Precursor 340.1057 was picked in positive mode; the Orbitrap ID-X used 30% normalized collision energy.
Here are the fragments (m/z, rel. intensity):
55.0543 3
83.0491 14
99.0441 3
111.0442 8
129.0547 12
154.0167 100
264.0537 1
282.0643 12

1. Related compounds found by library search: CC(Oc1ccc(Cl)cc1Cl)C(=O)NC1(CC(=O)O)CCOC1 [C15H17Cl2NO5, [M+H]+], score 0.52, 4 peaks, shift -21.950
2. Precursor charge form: [M+H]+
3. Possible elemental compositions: C15H18ClN3O4 (-0.5 ppm), C12H22Cl2F3NO2 (+1.3 ppm), C10H19Cl2N7O2 (+2.1 ppm), C13H22FNO4S2 (+2.9 ppm), C16H19ClFN3S (+3.5 ppm); 34 CHNOPSFCl formulas within 5 ppm
4. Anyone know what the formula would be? C15H18ClN3O4
5. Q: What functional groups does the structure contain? alcohol, pyrimidine, aryl chloride
6. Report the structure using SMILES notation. CC1(C)OC2C(n3ccc4c(Cl)ncnc43)OC(CO)C2(C)O1
